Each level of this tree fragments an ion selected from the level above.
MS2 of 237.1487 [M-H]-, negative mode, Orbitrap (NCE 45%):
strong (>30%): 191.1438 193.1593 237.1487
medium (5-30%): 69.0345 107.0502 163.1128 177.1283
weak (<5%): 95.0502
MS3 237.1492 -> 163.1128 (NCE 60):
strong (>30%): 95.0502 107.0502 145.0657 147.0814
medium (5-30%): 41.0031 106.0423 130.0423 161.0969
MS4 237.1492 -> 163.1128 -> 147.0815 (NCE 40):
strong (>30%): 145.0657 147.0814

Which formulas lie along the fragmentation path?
C14H21O3- -(C3H6O2)-> C11H15O- -(CH4)-> C10H11O-
1. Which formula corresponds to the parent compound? C14H22O3
2. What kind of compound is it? Organic acids and derivatives > Hydroxy acids and derivatives > Beta hydroxy acids and derivatives
3. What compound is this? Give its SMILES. CC1(C)CCCC2(C)C=C(C(=O)O)C(O)CC12
